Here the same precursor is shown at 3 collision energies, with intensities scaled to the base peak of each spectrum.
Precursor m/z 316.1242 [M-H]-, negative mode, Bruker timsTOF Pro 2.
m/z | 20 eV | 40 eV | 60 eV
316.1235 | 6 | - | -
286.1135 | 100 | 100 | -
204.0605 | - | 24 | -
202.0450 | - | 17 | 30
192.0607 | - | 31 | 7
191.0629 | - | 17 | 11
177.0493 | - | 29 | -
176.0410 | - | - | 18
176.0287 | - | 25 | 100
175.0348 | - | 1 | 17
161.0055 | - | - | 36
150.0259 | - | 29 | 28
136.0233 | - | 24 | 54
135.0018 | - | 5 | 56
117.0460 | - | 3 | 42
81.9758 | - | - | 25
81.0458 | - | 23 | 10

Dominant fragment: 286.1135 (C14H16N5S-) at low energy, 176.0287 (C8H6N3S-) at high energy.
Peak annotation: 286.1135 C14H16N5S-; 204.0605 C10H10N3S-; 202.0450 C10H8N3S-; 192.0607 C9H10N3S-; 177.0493 C9H9N2S-; 176.0410 C9H8N2S-; 176.0287 C8H6N3S-; 175.0348 C9H7N2S-. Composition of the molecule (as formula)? C15H19N5OS. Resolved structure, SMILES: CCc1cc2c(NC(CO)c3ccnn3C)nc(C)nc2s1. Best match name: 2-({6-ethyl-2-methylthieno[2,3-d]pyrimidin-4-yl}amino)-2-(1-methyl-1H-pyrazol-5-yl)ethan-1-ol.
